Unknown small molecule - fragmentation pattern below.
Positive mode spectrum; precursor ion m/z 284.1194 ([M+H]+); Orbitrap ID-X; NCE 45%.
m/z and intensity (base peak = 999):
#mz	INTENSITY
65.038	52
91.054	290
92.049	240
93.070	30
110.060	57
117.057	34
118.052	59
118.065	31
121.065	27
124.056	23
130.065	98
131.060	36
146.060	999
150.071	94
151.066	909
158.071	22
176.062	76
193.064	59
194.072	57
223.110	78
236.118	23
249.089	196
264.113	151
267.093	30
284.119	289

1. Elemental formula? C16H14FN3O
2. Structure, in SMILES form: Cc1ccccc1-n1c(CF)nc2ccc(N)cc2c1=O
3. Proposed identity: afloqualone
